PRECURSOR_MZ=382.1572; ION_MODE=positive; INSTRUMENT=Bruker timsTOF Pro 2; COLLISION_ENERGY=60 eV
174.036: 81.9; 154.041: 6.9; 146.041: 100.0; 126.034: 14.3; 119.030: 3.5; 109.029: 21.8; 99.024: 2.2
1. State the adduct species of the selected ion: [M+H]+
2. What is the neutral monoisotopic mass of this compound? 381.1489
3. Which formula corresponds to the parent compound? C21H20FN3O3
4. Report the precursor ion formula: C21H21FN3O3+
5. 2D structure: Cc1occc1C(=O)NC1CCN(C(=O)c2cc(F)cc3cccnc23)CC1
6. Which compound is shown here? N-[1-(6-fluoroquinoline-8-carbonyl)piperidin-4-yl]-2-methylfuran-3-carboxamide
